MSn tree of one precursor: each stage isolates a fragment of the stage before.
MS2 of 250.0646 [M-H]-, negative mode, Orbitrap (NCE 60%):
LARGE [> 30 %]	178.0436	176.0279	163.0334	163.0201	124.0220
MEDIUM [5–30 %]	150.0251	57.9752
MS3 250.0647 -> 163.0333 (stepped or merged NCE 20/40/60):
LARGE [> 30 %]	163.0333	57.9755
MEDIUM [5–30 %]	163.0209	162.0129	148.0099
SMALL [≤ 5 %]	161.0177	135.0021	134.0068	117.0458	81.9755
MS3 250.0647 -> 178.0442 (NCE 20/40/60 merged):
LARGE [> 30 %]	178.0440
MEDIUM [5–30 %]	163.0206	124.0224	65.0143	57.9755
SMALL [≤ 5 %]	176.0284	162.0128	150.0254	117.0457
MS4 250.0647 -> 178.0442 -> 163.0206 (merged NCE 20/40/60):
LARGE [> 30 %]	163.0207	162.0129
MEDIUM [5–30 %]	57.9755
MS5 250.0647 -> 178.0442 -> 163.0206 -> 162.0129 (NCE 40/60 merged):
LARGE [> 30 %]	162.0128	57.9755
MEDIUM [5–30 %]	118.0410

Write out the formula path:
C11H12N3O2S- -(C3H5NO2)-> C8H7N2S-
C11H12N3O2S- -(C3H4O2)-> C8H8N3S- -(CH3)-> C7H5N3S- -(H)-> C7H4N3S-
FORMULA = C11H13N3O2S
SMILES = Cc1sc2ncnc(NC(C)C(=O)O)c2c1C
